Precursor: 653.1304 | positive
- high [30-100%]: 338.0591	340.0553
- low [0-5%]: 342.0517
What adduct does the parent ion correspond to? [2M+Na]+. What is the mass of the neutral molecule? 315.0696. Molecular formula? C14H18ClNO3S. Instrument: Bruker timsTOF Pro 2. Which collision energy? 60 eV. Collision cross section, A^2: 249.6.
